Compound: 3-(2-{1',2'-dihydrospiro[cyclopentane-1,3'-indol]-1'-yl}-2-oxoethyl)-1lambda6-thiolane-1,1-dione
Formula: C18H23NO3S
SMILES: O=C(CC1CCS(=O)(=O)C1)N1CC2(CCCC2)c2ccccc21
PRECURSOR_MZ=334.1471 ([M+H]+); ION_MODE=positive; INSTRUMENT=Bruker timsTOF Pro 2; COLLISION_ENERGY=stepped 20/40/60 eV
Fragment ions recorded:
BIG PEAKS (>30%) | 161.027,174.129,240.139,334.148
MID-SIZE PEAKS (5-30%) | 106.065,130.066,133.032,144.081,212.144,268.170
SMALL PEAKS (<5%) | 81.070,132.081,170.097,173.120,196.113,269.176
